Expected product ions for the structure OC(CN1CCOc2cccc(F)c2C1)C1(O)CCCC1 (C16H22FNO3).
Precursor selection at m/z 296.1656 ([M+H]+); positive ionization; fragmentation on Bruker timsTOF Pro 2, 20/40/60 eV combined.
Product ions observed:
77.0392 (rel. int. 3) 86.0606 (rel. int. 2) 109.0452 (rel. int. 2) 123.0607 (rel. int. 13)
125.0401 (rel. int. 2) 125.0767 (rel. int. 2) 136.1125 (rel. int. 4) 151.0557 (rel. int. 7)
153.0714 (rel. int. 5) 154.1230 (rel. int. 5) 180.0822 (rel. int. 100) 260.1449 (rel. int. 8)
278.1554 (rel. int. 12) 296.1661 (rel. int. 61)
Collision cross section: 165.2
